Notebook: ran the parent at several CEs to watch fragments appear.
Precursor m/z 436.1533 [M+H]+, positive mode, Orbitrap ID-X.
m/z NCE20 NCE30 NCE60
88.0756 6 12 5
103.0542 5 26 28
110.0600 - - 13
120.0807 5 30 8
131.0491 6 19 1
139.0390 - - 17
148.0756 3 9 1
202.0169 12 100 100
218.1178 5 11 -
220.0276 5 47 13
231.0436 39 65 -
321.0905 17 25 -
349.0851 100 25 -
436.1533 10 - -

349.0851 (C16H17N2O5S+) rules the low-energy spectrum, and 202.0169 (C7H8NO4S+) rules the high-energy one.
Q: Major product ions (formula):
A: 349.0851 C16H17N2O5S+; 321.0905 C15H17N2O4S+; 231.0436 C8H11N2O4S+; 218.1178 C13H16NO2+; 202.0169 C7H8NO4S+; 131.0491 C9H7O+; 120.0807 C8H10N+; 110.0600 C6H8NO+
Q: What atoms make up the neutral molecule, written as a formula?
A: C20H25N3O6S
Q: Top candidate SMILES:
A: O1CCN(C(=O)C(CNC(=O)c2c(C)oc(C)c2S(N)(=O)=O)c2ccccc2)CC1
